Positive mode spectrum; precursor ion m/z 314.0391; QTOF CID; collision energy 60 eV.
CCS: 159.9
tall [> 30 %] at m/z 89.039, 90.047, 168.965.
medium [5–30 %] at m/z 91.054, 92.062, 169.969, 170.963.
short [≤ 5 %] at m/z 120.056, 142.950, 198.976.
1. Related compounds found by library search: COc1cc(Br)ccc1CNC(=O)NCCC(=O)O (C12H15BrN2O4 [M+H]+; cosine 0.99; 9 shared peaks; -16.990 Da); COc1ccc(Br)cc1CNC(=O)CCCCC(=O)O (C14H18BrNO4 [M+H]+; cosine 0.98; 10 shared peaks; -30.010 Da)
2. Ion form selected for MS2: [M+H]+
3. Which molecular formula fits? C13H16BrNO3
4. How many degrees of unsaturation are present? 6
5. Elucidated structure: c1(CN2CCCC2C(=O)O)cc(Br)ccc1OC
